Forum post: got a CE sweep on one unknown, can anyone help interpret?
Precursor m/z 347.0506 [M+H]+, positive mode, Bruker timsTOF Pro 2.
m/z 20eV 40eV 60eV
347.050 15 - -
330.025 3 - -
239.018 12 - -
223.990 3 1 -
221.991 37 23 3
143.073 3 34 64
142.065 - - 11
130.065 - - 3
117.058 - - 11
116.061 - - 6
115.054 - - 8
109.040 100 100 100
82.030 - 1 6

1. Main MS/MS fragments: 239.018 C10H12BrN2+, 221.991 C10H9BrN+, 143.073 C10H9N+, 142.065 C10H8N+, 117.058 C8H7N+, 109.040 C5H5N2O+
2. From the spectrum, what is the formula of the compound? C15H15BrN4O
3. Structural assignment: Cc1[nH]ncc1C(=O)NCCc1c[nH]c2ccc(Br)cc12
